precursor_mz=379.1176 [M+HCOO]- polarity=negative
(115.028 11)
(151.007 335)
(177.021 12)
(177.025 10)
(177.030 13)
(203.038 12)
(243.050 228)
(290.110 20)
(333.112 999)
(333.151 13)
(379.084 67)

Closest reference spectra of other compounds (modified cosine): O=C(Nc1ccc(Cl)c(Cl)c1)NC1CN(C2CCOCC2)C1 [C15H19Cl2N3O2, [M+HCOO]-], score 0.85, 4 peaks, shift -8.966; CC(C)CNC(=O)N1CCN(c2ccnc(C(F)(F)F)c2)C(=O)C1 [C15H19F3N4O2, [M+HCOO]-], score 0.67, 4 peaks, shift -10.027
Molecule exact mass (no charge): 334.1197
Q: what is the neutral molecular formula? C16H19ClN4O2
Elemental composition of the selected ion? C17H20ClN4O4-
Assigned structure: N#Cc1c(Cl)cccc1N1CCN(C2(C(N)=O)CCOC2)CC1
MS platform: Bruker timsTOF Pro 2
Energy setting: stepped 20/40/60 eV
CCS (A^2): 186.2
